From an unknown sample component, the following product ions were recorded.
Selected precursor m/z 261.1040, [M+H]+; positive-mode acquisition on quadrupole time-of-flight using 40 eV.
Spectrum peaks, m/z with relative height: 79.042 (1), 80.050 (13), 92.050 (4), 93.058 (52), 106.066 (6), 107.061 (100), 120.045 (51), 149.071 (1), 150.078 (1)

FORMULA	C14H13FN2O2
RDBE	9
SMILES	O=C(COc1ccccc1F)NCc1ccncc1
NAME	2-(2-fluorophenoxy)-N-[(pyridin-4-yl)methyl]acetamide
